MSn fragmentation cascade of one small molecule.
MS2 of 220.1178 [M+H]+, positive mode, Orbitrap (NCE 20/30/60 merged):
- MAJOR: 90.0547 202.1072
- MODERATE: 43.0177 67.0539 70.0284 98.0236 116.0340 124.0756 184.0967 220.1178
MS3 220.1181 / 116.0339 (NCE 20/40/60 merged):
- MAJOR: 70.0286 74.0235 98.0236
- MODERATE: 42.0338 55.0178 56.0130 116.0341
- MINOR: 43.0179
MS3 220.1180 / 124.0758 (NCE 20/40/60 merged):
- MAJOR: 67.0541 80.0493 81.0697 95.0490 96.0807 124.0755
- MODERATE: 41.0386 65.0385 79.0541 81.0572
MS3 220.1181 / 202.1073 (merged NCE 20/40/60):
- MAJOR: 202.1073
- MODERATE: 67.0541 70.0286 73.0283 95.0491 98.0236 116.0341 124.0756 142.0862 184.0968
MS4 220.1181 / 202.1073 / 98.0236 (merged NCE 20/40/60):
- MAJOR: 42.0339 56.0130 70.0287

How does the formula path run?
C9H18NO5+, minus C5H12O2 gives C4H6NO3+
C9H18NO5+, minus C2H8O4 gives C7H10NO+
C9H18NO5+, minus H2O gives C9H16NO4+, minus C5H12O2 gives C4H4NO2+
{"formula": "C9H17NO5", "class": "Alcohols and polyols", "np_class": "Amino acids and Peptides / Small peptides", "smiles": "CC(C)(CO)C(O)C(=O)NCCC(=O)O", "name": "pantothenic acid", "reported_from": "Caenorhabditis elegans"}
